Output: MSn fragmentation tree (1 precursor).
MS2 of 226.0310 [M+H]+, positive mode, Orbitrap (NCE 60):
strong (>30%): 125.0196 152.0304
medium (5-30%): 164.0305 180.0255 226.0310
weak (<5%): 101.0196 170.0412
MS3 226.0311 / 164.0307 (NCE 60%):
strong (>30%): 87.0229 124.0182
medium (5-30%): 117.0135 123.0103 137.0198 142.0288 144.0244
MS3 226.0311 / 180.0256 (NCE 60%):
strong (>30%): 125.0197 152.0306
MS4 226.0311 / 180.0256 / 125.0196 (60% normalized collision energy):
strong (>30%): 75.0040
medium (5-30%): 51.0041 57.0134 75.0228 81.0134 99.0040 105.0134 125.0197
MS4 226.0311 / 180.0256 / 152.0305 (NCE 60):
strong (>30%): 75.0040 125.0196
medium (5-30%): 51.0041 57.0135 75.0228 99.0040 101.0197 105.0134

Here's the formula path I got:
C10H6F2NO3+, minus CH2O3 gives C9H4F2N+
C10H6F2NO3+, minus CH2O2 gives C9H4F2NO+, minus C2HNO gives C7H3F2+
C10H6F2NO3+, minus CH2O2 gives C9H4F2NO+, minus CO gives C8H4F2N+
{"formula": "C10H5F2NO3", "smiles": "O=C(O)c1c[nH]c2cc(F)c(F)cc2c1=O"}
